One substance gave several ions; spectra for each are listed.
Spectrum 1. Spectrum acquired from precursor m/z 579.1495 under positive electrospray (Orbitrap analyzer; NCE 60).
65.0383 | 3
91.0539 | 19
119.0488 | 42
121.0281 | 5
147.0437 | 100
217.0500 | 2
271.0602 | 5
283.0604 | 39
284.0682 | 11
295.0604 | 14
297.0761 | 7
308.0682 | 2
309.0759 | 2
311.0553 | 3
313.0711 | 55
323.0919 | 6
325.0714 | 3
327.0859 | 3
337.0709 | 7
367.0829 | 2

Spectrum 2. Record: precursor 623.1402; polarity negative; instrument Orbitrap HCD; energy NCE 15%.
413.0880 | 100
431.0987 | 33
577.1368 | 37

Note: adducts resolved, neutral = 578.1422 from 579.1495 as [M+H]+; 578.1420 from 623.1402 as [M+HCOO]-.
Question: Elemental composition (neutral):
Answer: C30H26O12
Question: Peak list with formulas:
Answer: from the [M+HCOO]- precursor, 577.1368 C30H25O12-, 431.0987 C21H19O10-, 413.0880 C21H17O9-
Question: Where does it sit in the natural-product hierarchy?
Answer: Shikimates and Phenylpropanoids; Flavonoids; Flavones
Question: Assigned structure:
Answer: O=C(C=Cc1ccc(O)cc1)OC1C(c2c(O)cc(O)c3c(=O)cc(-c4ccc(O)cc4)oc23)OC(CO)C(O)C1O
Question: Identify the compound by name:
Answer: Vitexin 2''-O-p-coumarate
